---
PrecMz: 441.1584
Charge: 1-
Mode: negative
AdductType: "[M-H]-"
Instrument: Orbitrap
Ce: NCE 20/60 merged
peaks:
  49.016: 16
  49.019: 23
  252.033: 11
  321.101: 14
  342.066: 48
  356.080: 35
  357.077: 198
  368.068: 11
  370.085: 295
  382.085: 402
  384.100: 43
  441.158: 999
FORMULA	C25H23ClN6
SMILES	CN1CCN(c2ccc3nc(-c4ccc5nc(-c6ccc(Cl)cc6)[nH]c5c4)[nH]c3c2)CC1
